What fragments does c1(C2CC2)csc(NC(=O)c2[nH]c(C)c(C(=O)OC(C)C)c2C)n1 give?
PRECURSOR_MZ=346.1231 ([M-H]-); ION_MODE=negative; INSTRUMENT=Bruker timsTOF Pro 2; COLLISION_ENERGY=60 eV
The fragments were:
+++, above 30% of base peak: 105.0456; 94.0659; 139.0330
++, 5-30%: 97.9939; 93.0583; 97.0109; 92.0512; 119.0609; 180.1022
+, below 5%: 122.0608
